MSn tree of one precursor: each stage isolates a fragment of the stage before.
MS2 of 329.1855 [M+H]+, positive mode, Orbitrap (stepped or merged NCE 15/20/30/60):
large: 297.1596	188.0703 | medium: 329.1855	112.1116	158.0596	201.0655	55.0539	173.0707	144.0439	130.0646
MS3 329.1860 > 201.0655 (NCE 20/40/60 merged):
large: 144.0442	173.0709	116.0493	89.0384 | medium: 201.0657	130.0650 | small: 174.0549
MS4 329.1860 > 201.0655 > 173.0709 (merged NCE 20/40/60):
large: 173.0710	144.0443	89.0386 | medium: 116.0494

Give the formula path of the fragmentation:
C19H25N2O3+ -(C8H16O)-> C11H9N2O2+ -(CO)-> C10H9N2O+
Identify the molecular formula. C19H24N2O3
Putative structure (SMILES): COC(=O)c1cn(CC(=O)N2C(C)CCCC2C)c2ccccc12
